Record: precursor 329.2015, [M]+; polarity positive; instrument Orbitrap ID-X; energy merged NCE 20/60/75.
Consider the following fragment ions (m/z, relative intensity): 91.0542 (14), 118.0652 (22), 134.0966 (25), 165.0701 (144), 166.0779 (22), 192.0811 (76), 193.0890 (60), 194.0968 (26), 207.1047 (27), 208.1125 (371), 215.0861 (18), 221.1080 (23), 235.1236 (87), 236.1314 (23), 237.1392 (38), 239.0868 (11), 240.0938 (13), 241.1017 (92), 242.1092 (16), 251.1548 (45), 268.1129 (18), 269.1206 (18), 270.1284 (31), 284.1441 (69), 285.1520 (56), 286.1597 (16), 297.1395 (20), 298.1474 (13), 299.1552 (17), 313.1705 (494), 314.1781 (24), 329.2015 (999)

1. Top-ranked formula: C23H25N2+
2. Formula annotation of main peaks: 313.1705 C22H21N2+, 241.1017 C19H13+, 235.1236 C16H15N2+, 208.1125 C15H14N+, 165.0701 C13H9+
3. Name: Malachite green cation
4. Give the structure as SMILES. CN(C)c1ccc(C(=C2C=CC(=[N+](C)C)C=C2)c2ccccc2)cc1
